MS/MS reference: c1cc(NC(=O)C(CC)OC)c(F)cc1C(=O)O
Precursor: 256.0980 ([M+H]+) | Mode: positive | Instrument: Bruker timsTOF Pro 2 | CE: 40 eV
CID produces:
HIGH [> 30 %]:
154.031 134.024 126.036 106.030
MID [5–30 %]:
164.016 162.018 110.043 110.039 99.025 92.050 73.066
